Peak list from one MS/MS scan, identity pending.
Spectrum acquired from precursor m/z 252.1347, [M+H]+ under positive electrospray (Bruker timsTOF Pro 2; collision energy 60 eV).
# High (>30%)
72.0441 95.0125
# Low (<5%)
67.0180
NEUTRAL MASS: 251.1270
PRECURSOR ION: C12H18N3O3+
FRAGMENTS: 95.0125 C5H3O2+, 72.0441 C3H6NO+
FORMULA: C12H17N3O3
RDBE: 6
GROUPS: amide, urea, piperazine, furan
SMILES: CN(C)C(=O)N1CCN(C(=O)c2ccco2)CC1
